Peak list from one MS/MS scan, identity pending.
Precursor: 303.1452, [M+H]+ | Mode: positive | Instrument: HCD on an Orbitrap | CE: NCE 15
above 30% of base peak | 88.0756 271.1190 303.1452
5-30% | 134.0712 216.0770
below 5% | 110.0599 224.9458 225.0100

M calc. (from [M+H]+): 303.1452 - 1.0073 = 302.1379 Da
Mass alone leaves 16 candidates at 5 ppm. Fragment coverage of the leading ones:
C15H18N4O3 +0.1 ppm, 95%
C10H19ClN8O +2.9 ppm, 95%
C9H24Cl2N6O -3.1 ppm, 89%
C9H19N8O2P +3.5 ppm, 95%
C12H19FN4O4 -3.7 ppm, 91%
Tie-break: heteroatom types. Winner C15H18N4O3 (+0.1 ppm, RDBE 9); runner-up C10H19ClN8O needs more element kinds.
Going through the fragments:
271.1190 C14H15N4O2+, loss of methanol (CH4O)
216.0770 C11H10N3O2+, loss of C4H9NO
134.0712 C7H8N3+, loss of C8H11NO3
88.0756 C4H10NO+, loss of C11H9N3O2
Suggested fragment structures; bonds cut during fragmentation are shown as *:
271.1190 *CCN1CC(C(=O)Nc2ccc3[nH]ncc3c2)CC1=O
216.0770 *C(=O)CC(*)C(=O)Nc1ccc2[nH]ncc2c1
134.0712 *Nc1ccc2[nH]ncc2c1
88.0756 *CN(*)CCOC
Solution: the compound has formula C15H18N4O3 and SMILES c1cc2[nH]ncc2cc1NC(=O)C1CC(=O)N(CCOC)C1.
